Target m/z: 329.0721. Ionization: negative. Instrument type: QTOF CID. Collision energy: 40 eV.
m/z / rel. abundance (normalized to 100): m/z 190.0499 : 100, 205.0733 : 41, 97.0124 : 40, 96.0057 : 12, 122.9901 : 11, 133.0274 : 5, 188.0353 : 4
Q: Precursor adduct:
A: [M-H]-
Q: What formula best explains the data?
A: C15H14N4O3S
Q: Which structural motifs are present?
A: amide, pyridine, thiophene, pyrimidine
Q: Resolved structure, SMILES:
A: Cn1c(=O)c2cc(NC(=O)Cc3cccs3)cnc2n(C)c1=O
